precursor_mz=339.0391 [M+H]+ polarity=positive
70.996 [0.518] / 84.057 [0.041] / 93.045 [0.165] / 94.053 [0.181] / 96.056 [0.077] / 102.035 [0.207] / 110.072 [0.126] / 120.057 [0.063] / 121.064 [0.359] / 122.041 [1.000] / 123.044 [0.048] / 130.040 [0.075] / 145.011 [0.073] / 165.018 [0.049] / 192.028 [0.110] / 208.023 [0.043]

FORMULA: C13H11FN4O2S2
SMILES: Cn1ncnc1S(=O)(=O)Cc1csc(-c2ccccc2F)n1
INSTRUMENT: Bruker timsTOF Pro 2
COLLISION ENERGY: 60 eV
CCS: 166.9
